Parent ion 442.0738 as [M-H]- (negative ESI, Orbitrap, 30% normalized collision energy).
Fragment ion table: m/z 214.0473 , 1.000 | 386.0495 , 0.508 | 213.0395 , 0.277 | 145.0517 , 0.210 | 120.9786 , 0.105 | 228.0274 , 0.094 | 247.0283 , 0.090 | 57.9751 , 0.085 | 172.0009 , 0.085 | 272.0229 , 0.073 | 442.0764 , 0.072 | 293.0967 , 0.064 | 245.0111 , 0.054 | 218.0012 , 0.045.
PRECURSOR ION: C16H15F3N7OS2-
FORMULA: C16H16F3N7OS2
RDBE: 11
GROUPS: amide, trifluoromethyl
SMILES: CCC(=O)N(c1nnc(Sc2nn3c(C(F)(F)F)nnc3c(C)c2C)s1)C1CC1
